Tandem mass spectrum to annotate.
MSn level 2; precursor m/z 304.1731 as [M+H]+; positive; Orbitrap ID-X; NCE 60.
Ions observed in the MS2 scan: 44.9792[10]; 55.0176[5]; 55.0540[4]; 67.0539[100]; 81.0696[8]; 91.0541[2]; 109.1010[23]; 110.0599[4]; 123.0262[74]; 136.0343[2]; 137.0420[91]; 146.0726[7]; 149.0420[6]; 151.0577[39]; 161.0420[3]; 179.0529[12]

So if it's [M+H]+, the molecule itself is 304.1731 - 1.0073 = 303.1658 Da.
The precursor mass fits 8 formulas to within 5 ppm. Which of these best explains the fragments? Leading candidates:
C18H25NOS +0.5 ppm, 100%
C10H21N7O4 +1.1 ppm, 77%
C15H26FNO2S -3.3 ppm, 93%
C15H23F2NO3 +4.0 ppm, 37%
Fragments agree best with C18H25NOS, which has 7 rings plus double bonds and a +0.5 ppm error.
Working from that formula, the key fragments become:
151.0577 C9H11S+, loss of C9H15NO
137.0420 C8H9S+, loss of C10H17NO
123.0262 C7H7S+, loss of C11H19NO
109.1010 C8H13+, loss of C10H13NOS
67.0539 C5H7+, loss of C13H19NOS
Fragmentation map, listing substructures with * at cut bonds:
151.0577 *CCSc1ccc(C)cc1
137.0420 *CSc1ccc(C)cc1
123.0262 *Sc1ccc(C)cc1
109.1010 *CCC1=CCCCC1
Formula C18H25NOS - structure C1CCCC=C1CCNC(=O)CCSc1ccc(C)cc1.
